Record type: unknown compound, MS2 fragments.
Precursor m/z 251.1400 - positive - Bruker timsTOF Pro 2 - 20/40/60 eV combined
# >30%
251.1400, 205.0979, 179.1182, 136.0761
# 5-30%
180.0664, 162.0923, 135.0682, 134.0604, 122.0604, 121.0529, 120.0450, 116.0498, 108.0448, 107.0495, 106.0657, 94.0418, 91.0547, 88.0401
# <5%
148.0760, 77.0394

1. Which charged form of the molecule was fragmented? [M+H]+
2. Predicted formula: C13H18N2O3
3. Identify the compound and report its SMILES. c1cc(O)ccc1N1CCN(C(=O)OCC)CC1
4. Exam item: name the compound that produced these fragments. ethyl 4-(4-hydroxyphenyl)piperazine-1-carboxylate
